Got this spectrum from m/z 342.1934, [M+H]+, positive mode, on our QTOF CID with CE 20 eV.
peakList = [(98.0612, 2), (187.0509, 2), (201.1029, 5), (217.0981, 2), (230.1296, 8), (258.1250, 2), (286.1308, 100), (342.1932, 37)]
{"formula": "C18H23N5O2", "smiles": "c1(NC(=O)c2cn(C(C)(C)C)nn2)ccc(C(=O)N2CCCC2)cc1"}
